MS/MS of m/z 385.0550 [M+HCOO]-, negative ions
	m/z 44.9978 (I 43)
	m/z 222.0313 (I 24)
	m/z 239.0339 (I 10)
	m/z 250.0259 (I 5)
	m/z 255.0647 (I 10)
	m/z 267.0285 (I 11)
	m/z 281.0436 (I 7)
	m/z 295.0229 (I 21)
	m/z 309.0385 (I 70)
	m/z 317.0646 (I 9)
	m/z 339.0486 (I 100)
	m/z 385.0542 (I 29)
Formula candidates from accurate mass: C15H12N6S2 (+0.9 ppm), C6H16Cl2F2N8S (+1.2 ppm), C8H13ClF4N4O4 (+1.9 ppm), C18H12O7 (-4.4 ppm), C8H16ClF3N4O3S (-4.6 ppm); 61 CHNOPSFCl formulas within 5 ppm
Give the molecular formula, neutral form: C18H12O7
Fragment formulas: 339.0486 C18H11O7-, 309.0385 C17H9O6-, 44.9978 CHO2-
Class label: 1-benzopyrans
Proposed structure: COc1c2c(cc3oc4cccc(O)c4c(=O)c13)OC1OC=CC21O
Title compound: Austocystin I
Instrument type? Orbitrap ID-X
CE: merged NCE 20/30/60
